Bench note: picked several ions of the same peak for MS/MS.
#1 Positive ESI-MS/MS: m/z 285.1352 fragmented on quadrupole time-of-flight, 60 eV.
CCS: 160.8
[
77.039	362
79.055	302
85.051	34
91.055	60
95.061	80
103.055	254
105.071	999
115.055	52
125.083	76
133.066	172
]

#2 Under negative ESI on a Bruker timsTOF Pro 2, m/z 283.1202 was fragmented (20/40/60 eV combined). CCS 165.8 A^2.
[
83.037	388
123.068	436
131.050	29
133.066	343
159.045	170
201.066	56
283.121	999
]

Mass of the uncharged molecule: 284.1279 from 285.1352 as [M+H]+; 284.1275 from 283.1202 as [M-H]-.
{"formula": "C15H16N4O2", "fragments": "from the [M+H]+ precursor, 133.066 C9H9O+, 105.071 C8H9+, 103.055 C8H7+, 79.055 C6H7+, 77.039 C6H5+", "smiles": "O=C(Nc1nncn1C1CC1)C1CCOc2ccccc21"}
